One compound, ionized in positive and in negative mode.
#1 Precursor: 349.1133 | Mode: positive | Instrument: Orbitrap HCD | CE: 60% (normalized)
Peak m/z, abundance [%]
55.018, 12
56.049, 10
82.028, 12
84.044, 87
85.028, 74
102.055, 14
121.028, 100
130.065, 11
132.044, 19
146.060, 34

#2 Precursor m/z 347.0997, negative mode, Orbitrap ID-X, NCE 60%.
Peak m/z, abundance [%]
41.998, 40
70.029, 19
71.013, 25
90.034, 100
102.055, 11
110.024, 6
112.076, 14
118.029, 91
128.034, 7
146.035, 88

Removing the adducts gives 348.1060 from 349.1133 as [M+H]+, 348.1070 from 347.0997 as [M-H]-.
1. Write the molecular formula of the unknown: C15H16N4O6
2. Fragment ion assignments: from the [M-H]- precursor, 41.998 CNO-
3. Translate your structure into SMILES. O=C(O)C(CCC(=O)O)NC(=O)CCn1nnc2ccccc2c1=O
